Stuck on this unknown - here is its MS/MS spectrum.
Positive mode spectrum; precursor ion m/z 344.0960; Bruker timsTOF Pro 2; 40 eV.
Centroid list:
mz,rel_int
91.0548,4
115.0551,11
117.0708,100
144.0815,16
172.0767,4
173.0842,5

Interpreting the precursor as [M+H]+ gives M = 344.0960 - 1.0073, i.e. 343.0887 Da.
Elemental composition C18H17NO4S (+2.6 ppm, RDBE 11), picked from 86 formulas within 10 ppm.
Candidate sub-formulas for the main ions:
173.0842 C11H11NO+, loss of C7H7O3S
172.0767 C11H10NO+, loss of C7H8O3S
144.0815 C10H10N+, loss of C8H8O4S
91.0548 C7H7+, loss of C11H11NO4S
The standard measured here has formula C18H17NO4S and structure COc1cccc(S(=O)(=O)Cc2coc(-c3ccc(C)cc3)n2)c1.
